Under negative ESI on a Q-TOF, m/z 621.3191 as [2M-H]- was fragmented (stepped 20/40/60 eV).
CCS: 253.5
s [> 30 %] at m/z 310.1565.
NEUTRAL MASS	311.1634
FORMULA	C18H21N3O2
